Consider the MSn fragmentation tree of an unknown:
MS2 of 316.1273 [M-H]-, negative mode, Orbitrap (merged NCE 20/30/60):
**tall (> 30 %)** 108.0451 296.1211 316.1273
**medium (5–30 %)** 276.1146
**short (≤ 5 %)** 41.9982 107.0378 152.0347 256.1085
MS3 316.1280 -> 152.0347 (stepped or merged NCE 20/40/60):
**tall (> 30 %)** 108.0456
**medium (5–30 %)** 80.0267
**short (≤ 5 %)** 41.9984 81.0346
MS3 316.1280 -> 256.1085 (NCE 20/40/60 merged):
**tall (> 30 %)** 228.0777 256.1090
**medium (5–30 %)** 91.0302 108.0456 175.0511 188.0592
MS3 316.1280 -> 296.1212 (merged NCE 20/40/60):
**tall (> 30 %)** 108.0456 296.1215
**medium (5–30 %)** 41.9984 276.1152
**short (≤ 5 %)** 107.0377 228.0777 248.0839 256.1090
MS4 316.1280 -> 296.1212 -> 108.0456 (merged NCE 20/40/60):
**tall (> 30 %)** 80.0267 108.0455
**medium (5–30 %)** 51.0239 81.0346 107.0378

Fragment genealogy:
C14H17F3N3O2- -(F3H3)-> C14H14N3O2-
C14H17F3N3O2- -(FH)-> C14H16F2N3O2- -(C8H10F2N2O)-> C6H6NO-
formula: C14H18F3N3O2
smiles: Cn1cc(C(=O)NC2CCN(CC(F)(F)F)CC2)ccc1=O
